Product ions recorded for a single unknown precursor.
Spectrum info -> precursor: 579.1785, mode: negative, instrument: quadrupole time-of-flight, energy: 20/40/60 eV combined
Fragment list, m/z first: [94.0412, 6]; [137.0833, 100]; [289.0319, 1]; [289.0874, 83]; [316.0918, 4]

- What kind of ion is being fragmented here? [2M-H]-
- Can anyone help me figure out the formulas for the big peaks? 137.0833 C6H9N4-; 94.0412 C4H4N3-
- Annotate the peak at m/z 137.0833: C6H9N4-
- Assigned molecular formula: C14H15ClN4O
- What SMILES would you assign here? C(=O)(Cc1ccc(Cl)cc1)N1CCC(c2nnc[nH]2)C1
- Can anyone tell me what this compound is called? 2-(4-chlorophenyl)-1-[3-(4H-1,2,4-triazol-3-yl)pyrrolidin-1-yl]ethan-1-one
